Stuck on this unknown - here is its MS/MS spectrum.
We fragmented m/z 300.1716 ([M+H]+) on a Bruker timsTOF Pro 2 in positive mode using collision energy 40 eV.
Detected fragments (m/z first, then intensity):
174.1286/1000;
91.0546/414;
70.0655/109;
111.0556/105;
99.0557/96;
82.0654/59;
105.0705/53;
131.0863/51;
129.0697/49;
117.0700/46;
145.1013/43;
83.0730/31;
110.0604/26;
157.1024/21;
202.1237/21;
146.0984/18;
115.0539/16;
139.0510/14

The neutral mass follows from [M+H]+ as 300.1716 - 1.0073 = 299.1643 Da.
Candidate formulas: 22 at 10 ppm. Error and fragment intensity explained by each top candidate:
C14H22FN3O3 -0.7 ppm, 95%
C17H21N3O2 +3.2 ppm, 99%
C14H25N3O2S -8.1 ppm, 94%
C10H18FN9O +8.3 ppm, 99%
Candidate C17H21N3O2 preferred (+3.2 ppm, RDBE 9); candidates such as C10H18FN9O achieve the same coverage only with more heteroatom kinds.
The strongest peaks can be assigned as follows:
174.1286 C12H16N+, loss of C5H6N2O2
131.0863 C10H11+, loss of C7H11N3O2
129.0697 C10H9+, loss of C7H13N3O2
111.0556 C5H7N2O+, loss of C12H15NO
105.0705 C8H9+, loss of C9H13N3O2
99.0557 C4H7N2O+, loss of C13H15NO
91.0546 C7H7+, loss of C10H15N3O2; benzyl/tropylium
82.0654 C5H8N+, loss of C12H14N2O2
70.0655 C4H8N+, loss of C13H14N2O2; pyrrolinium (proline/pyrrolidine immonium)
Rough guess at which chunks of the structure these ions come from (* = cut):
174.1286 *CN1CCCC1Cc1ccccc1
131.0863 *CCC(*)Cc1ccccc1
129.0697 *CCC(*)Cc1ccccc1
105.0705 *C(*)Cc1ccccc1
Pretty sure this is Cc1cc(NC(=O)CN2CCCC2Cc2ccccc2)no1 - formula checks out as C17H21N3O2.
